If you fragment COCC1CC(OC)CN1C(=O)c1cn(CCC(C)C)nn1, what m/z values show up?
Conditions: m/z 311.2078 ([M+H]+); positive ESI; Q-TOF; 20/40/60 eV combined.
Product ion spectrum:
> 30 %: 311.208 [C15H27N4O3+]	268.179	140.107	211.108	279.182 [C14H23N4O2+]
5–30 %: 80.050 [C5H6N+]	82.065 [C5H8N+]	170.118	255.207	144.103 [C7H14NO2+]	181.097	94.065 [C6H8N+]	283.202	114.092 [C6H12NO+]	140.071 [C7H10NO2+]	97.065 [C6H9O+]
